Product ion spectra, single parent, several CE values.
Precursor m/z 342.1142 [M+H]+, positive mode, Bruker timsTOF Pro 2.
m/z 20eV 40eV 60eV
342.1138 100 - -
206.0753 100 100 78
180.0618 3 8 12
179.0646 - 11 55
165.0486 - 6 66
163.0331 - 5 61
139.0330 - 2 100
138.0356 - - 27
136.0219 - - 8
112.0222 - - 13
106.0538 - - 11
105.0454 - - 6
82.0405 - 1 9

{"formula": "C15H15N7OS", "smiles": "Cc1nc(NC(C)c2nnc3c(=O)[nH]ccn23)c2c(C)csc2n1"}
